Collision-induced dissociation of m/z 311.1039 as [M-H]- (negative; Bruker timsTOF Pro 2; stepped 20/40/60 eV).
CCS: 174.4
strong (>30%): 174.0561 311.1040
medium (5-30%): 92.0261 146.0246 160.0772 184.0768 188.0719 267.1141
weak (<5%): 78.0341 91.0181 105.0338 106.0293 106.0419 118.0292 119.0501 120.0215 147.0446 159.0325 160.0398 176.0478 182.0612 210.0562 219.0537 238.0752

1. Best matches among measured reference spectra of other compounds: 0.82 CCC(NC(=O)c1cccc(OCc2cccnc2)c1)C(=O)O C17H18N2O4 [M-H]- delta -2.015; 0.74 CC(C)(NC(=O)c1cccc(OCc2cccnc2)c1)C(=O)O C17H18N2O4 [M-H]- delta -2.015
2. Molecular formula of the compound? C17H16N2O4
3. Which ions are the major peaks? 267.1141 C16H15N2O2-; 188.0719 C11H10NO2-; 184.0768 C12H10NO-; 174.0561 C10H8NO2-; 160.0772 C10H10NO-; 159.0325 C9H5NO2-; 146.0246 C8H4NO2-; 92.0261 C6H4O-
4. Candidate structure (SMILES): O=C(NC1(C(=O)O)CC1)c1cccc(OCc2cccnc2)c1
